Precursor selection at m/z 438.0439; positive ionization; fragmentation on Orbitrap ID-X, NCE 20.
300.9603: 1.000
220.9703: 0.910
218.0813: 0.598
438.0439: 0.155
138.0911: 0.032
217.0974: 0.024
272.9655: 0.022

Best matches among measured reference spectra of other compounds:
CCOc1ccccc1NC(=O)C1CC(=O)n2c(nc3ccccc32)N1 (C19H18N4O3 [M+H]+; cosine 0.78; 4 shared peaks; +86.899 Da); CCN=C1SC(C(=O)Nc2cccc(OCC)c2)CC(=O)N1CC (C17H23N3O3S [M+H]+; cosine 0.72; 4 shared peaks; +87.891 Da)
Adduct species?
[M+H]+
Which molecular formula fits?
C19H17Cl2N3O3S
What's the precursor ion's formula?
C19H18Cl2N3O3S+
Which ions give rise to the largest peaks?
300.9603 C11H7Cl2N2O2S+; 220.9703 C7H7Cl2N2S+; 218.0813 C12H12NO3+
Predicted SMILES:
CCOc1ccc(NC(=O)C2CC(=O)N=C(Nc3ccc(Cl)c(Cl)c3)S2)cc1
